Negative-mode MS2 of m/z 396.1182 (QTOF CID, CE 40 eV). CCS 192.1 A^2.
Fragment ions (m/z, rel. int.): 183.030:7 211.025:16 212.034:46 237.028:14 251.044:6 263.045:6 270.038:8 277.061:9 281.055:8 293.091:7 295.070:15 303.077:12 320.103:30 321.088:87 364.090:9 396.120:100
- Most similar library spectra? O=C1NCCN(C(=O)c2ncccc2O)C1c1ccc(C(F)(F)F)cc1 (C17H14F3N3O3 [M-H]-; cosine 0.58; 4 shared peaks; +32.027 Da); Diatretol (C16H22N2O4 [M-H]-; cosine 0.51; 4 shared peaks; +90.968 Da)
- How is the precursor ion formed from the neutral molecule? [M-H]-
- Formula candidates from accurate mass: C11H24ClF3N5O3P (-0.7 ppm), C18H18F3N3O4 (+1.3 ppm), C16H23F3NO5P (-2.8 ppm), C9H26ClFN7O3PS (+6.7 ppm), C16H20FN5O4S (+8.7 ppm); 147 CHNOPSFCl formulas within 10 ppm
- Which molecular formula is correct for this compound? C18H18F3N3O4
- Annotated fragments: 364.090 C17H13F3N3O3-, 295.070 C14H10F3N2O2-, 293.091 C15H12F3N2O-, 281.055 C13H8F3N2O2-, 277.061 C16H9N2O3-, 237.028 C11H4F3N2O-, 212.034 C10H5F3NO-, 183.030 C9H4F3N-
- Annotation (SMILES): COC(=O)N1CCN(C(=O)c2cc3ccc(C(F)(F)F)cc3[nH]c2=O)CC1C
- Which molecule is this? methyl (2S)-2-methyl-4-[2-oxo-7-(trifluoromethyl)-1,2-dihydroquinoline-3-carbonyl]piperazine-1-carboxylate
